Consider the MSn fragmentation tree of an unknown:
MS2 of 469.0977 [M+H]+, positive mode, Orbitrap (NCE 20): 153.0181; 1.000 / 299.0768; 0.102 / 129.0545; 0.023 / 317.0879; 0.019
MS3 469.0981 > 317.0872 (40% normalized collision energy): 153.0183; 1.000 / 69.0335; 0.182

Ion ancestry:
C20H21O13+ -(C7H4O4)-> C13H17O9+
Formula: C20H20O13
Np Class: Shikimates and Phenylpropanoids > Phenolic acids (C6-C1)
Name: Ginnalin a
Smiles: C1(O)C(OC(=O)c2cc(O)c(O)c(O)c2)COC(COC(=O)c2cc(O)c(O)c(O)c2)C1O
Reported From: Acer rubrum, Acer tataricum, Acer pycnanthum
